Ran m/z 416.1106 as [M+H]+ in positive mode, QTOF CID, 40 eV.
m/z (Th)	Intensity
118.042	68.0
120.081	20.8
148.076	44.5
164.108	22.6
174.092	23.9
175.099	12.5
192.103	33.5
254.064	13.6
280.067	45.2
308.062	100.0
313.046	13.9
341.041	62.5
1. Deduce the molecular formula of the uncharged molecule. C20H21N3O3S2
2. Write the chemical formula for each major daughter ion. 341.041 C17H13N2O2S2+, 192.103 C11H14NO2+, 174.092 C11H12NO+, 164.108 C10H14NO+, 148.076 C9H10NO+
3. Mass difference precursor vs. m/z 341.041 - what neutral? C3H9NO
4. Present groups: amide, alcohol, thioether, benzene ring, thiophene, pyrimidine
5. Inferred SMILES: O=C(NCCCO)c1ccc(CSc2nc3sc4c(c3c(=O)[nH]2)CCC4)cc1
